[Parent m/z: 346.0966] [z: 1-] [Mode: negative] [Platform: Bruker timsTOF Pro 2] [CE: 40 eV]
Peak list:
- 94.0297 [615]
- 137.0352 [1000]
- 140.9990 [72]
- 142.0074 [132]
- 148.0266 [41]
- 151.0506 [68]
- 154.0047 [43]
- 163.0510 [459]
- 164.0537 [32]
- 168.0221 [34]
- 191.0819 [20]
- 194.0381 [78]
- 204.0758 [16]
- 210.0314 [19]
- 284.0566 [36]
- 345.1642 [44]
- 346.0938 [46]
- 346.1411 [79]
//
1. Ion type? [M-H]-
2. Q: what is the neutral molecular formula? C17H18ClN3O3
3. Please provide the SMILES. c1(OC)ccc(Cl)cc1N1CCC(NC(=O)c2cc[nH]c(=O)c2)C1
